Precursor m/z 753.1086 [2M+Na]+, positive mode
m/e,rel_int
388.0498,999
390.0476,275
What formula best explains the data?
C16H16ClN3O3S
Instrument:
Bruker timsTOF Pro 2
Collision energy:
20/40/60 eV combined
CCS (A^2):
237.4
